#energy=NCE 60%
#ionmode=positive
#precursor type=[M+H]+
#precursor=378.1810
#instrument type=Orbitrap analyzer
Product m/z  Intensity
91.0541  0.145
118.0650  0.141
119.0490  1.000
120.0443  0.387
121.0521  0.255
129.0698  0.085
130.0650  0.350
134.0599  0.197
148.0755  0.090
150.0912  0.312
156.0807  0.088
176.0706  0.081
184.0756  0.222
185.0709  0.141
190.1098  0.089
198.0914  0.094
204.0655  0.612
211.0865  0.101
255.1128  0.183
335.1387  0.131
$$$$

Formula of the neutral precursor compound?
C22H23N3O3
Groups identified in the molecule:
amide; methoxy; aniline nitrogen; benzene ring; piperazine
Top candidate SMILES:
c1(N2CCN(C(=O)c3cc(-c4ccc(C)cc4)on3)CC2)ccccc1OC
